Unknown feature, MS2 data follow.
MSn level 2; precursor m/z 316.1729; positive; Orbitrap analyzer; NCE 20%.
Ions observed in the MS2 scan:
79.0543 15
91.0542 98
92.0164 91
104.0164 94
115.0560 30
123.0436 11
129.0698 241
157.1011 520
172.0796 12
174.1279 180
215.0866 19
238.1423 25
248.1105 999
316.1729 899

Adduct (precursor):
[M+H]+
Deduce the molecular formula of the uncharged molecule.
C19H25NOS
What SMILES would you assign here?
O=C(CSC1CCCC1)N1CC2(CC(c3ccccc3)C2)C1
Proper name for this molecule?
2-(cyclopentylsulfanyl)-1-{6-phenyl-2-azaspiro[3.3]heptan-2-yl}ethan-1-one
